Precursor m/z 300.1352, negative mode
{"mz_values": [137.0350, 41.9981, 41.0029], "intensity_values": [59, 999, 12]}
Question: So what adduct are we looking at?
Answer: [M-H]-
Question: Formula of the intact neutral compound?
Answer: C16H19N3O3
Question: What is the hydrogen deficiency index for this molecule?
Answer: 9
Question: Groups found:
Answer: alcohol, tertiary amine, benzene ring, pyrrolidine, pyrimidine
Question: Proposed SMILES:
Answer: O=c1cc(C2CCN(CC(O)c3ccccc3)C2)[nH]c(=O)[nH]1
Question: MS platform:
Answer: Orbitrap ID-X
Question: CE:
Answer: 60% (normalized)
